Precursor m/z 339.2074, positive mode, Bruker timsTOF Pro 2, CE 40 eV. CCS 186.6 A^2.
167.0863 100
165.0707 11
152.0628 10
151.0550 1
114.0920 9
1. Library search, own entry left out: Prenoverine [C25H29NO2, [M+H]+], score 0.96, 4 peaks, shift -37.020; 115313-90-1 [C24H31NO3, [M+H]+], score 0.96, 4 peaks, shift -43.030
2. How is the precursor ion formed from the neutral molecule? [M+H]+
3. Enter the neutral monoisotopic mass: 338.1994
4. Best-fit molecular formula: C21H26N2O2
5. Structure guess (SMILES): CN(C(=O)CN1CCCC(O)C1)C(c1ccccc1)c1ccccc1
